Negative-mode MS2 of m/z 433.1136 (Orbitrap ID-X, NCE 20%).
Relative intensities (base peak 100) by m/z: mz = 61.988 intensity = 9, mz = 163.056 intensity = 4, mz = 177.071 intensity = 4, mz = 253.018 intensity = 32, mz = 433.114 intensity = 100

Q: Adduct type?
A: [M-H]-
Q: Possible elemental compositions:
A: C22H21ClF2N2O3 (0.0 ppm), C9H20ClF5N8O4 (-1.7 ppm), C18H19F5N4OS (+2.1 ppm), C15H18ClF3N8O2 (+3.6 ppm); 135 CHNOPSFCl formulas within 5 ppm
Q: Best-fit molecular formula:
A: C22H21ClF2N2O3
Q: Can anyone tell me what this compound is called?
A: N-[1-(4-chloro-3-fluorophenyl)-2-oxopyrrolidin-3-yl]-4-(4-fluorophenyl)oxane-4-carboxamide
Q: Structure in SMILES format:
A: C1COCCC1(C(=O)NC1CCN(c2ccc(Cl)c(F)c2)C1=O)c1ccc(F)cc1
